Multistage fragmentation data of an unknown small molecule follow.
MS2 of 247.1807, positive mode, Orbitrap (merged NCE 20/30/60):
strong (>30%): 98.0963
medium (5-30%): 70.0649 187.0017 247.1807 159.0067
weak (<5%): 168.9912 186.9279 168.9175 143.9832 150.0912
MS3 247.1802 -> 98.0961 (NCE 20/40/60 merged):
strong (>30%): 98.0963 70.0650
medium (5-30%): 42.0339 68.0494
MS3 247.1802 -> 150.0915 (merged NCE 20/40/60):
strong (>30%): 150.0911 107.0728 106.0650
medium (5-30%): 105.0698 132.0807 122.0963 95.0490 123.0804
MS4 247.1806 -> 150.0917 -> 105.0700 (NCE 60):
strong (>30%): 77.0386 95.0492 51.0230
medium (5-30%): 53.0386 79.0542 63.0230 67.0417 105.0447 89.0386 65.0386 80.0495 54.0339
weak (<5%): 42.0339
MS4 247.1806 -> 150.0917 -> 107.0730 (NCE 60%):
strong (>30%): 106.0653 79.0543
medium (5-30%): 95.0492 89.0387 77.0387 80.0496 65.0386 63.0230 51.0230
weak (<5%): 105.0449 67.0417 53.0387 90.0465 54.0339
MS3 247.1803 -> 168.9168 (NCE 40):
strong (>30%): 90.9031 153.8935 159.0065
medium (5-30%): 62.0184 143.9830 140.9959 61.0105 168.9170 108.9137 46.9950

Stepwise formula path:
C15H23N2O+ -(C9H11NO)-> C6H12N+
C15H23N2O+ -(C6H11N)-> C9H12NO+ -(CH3NO)-> C8H9+
C15H23N2O+ -(C6H11N)-> C9H12NO+ -(C2H3O)-> C7H9N+
{"adduct": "[M+H]+", "formula": "C15H22N2O", "class": "Piperidines / Piperidinecarboxylic acids and derivatives", "smiles": "Cc1cccc(C)c1NC(=O)C1CCCCN1C", "name": "mepivacaine"}
